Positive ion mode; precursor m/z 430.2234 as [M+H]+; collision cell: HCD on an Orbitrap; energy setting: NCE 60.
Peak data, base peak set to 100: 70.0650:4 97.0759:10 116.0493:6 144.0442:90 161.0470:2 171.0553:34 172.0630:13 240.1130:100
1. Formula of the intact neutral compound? C25H27N5O2
2. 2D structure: CCCc1nnc(-c2cc3ccccc3n2CC(=O)N2CCN(c3ccccc3)CC2)o1
